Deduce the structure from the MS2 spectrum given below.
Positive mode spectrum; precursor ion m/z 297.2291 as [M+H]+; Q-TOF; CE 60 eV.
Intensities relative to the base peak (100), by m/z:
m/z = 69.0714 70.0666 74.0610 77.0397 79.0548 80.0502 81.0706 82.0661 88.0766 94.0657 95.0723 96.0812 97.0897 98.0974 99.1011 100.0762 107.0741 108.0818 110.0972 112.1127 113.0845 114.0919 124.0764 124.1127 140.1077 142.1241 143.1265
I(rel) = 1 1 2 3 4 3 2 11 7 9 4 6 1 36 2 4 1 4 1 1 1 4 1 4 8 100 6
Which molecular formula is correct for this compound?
C15H28N4O2
Give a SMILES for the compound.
CC(C)c1nc(CN(C)CC2CCN(CCO)CC2)no1
